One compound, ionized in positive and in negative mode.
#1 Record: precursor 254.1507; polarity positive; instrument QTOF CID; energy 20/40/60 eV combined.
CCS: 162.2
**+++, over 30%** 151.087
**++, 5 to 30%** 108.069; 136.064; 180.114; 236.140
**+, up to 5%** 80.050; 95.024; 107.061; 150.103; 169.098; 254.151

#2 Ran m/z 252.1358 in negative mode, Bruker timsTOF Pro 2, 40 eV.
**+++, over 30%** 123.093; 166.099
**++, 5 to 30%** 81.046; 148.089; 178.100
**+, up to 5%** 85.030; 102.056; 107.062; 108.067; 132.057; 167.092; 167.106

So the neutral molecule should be 253.1434 from 254.1507 as [M+H]+, 253.1431 from 252.1358 as [M-H]-.
formula: C12H19N3O3
fragments: from the [M-H]- precursor, 178.100 C9H12N3O-; 166.099 C8H12N3O-; 148.089 C8H10N3-; 123.093 C7H11N2-; 85.030 C4H5O2-
smiles: OC(=O)C(C)CNC(=O)c1cc(C(C)(C)C)n[nH]1
